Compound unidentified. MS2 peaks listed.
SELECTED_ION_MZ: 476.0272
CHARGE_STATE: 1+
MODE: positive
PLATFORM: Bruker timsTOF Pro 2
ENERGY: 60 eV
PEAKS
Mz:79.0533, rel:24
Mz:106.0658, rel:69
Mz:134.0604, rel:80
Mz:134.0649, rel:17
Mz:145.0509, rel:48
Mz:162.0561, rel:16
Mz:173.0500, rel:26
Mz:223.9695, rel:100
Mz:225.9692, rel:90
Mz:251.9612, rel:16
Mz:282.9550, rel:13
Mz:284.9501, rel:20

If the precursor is [M+H]+, then M = 476.0272 - 1.0073 = 475.0199 Da.
The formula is C20H18BrN3O4S (-0.5 ppm, RDBE 13).
Fragment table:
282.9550 C10H8BrN2OS+, loss of C10H11NO3
162.0561 C9H8NO2+, loss of C11H11BrN2O2S
134.0604 C8H8NO+, loss of C12H11BrN2O3S
106.0658 C7H8N+, loss of C13H11BrN2O4S
79.0533 C6H7+, loss of C14H12BrN3O4S
Pieces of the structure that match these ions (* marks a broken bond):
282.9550 *Sc1nc2ccc(Br)cc2c(=O)n1CC
The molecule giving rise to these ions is CCn1c(SC(C)C(=O)Nc2ccc3c(c2)OCO3)nc2ccc(Br)cc2c1=O (C20H18BrN3O4S).
